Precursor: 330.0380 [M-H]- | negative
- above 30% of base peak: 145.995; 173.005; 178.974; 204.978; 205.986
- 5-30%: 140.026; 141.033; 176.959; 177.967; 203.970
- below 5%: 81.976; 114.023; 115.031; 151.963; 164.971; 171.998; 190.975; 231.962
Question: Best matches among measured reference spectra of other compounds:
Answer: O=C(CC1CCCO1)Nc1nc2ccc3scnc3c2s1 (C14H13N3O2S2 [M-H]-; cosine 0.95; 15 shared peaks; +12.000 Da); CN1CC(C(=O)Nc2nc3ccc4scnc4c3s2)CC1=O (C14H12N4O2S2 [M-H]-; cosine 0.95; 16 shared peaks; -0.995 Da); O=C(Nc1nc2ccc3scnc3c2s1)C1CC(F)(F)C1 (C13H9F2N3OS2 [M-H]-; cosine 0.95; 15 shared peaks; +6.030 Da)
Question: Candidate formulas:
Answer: C15H13N3O2S2 (+1.1 ppm), C14H15ClFNO3S (+2.3 ppm), C19H9NO5 (-8.4 ppm), C18H6F5N (+9.8 ppm); 91 CHNOPSFCl formulas within 10 ppm
Question: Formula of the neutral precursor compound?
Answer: C15H13N3O2S2
Question: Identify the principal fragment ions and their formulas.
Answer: 205.986 C8H4N3S2-, 203.970 C8H2N3S2-
Question: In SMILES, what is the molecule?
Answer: C=CC1OCCC1C(=O)Nc1nc2ccc3scnc3c2s1
Question: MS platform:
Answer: Bruker timsTOF Pro 2
Question: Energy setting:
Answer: 60 eV
Question: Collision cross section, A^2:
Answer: 177.7
